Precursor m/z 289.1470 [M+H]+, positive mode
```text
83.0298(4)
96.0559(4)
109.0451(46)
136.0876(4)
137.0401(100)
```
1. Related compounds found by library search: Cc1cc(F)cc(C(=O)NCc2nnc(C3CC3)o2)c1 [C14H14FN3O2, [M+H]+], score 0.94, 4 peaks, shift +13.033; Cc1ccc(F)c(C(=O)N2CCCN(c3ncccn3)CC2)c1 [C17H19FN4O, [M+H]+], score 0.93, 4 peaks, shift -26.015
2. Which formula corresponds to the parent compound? C15H17FN4O
3. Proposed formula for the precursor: C15H18FN4O+
4. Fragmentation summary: 137.0401 C8H6FO+; 109.0451 C7H6F+; 96.0559 C4H6N3+
5. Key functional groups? amide, benzene ring, aryl fluoride
6. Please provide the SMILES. Cc1cc(F)ccc1C(=O)NCc1nnc(C)n1C1CC1
7. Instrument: Bruker timsTOF Pro 2
8. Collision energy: 40 eV
